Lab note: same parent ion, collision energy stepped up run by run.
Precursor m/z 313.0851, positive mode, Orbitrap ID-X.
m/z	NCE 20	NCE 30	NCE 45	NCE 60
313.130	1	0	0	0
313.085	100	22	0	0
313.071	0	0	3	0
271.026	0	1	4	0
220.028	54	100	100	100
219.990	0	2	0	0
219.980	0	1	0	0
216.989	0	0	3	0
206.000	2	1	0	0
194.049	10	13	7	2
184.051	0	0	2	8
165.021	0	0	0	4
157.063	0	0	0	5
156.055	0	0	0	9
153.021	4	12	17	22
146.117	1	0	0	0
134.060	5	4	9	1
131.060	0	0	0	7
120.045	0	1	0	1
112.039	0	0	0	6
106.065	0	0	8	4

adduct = [M+H]+
formula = C16H13ClN4O
smiles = Cc1c(C(=O)Nc2ccccc2)cnn1-c1cccnc1Cl
